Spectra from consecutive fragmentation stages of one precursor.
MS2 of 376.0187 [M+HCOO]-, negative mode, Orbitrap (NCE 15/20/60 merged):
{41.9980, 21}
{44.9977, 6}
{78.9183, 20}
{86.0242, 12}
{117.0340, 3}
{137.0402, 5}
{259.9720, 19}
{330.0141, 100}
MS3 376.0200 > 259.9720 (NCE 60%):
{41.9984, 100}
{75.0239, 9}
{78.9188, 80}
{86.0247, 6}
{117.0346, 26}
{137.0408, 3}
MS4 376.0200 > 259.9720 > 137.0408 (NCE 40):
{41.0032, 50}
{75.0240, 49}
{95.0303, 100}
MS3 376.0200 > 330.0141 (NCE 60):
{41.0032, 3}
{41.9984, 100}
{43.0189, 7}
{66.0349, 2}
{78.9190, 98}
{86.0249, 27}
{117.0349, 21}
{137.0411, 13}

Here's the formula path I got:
C14H16BrFNO5- -(C2H9FO4)-> C12H7BrNO-
C14H16BrFNO5- -(CH2O2)-> C13H14BrFNO3-
FORMULA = C13H15BrFNO3
SMILES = C1C(O)CC1NC(=O)C(C)(O)c1ccc(F)c(Br)c1
